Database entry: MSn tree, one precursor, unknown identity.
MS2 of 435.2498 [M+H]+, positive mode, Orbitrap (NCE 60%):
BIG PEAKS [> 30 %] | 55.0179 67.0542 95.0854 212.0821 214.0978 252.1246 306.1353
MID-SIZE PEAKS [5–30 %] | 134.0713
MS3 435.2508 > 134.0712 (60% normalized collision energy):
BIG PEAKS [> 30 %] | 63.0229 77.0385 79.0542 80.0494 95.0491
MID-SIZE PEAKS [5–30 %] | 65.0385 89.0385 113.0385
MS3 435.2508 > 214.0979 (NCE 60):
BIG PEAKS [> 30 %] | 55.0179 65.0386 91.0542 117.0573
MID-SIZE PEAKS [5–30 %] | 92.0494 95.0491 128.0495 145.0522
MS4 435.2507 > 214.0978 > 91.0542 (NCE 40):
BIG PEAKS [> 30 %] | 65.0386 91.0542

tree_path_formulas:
C24H31N6O2+ -(C12H19N3O)-> C12H12N3O+ -(C5H5N3O)-> C7H7+
Which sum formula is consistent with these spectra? C24H30N6O2
Output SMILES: n1c(N2CCCCC2CCO)cc(Nc2cccc(NC(=O)C=C)c2)n2ncc(CC)c12
Common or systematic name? CDK12-IN-E9
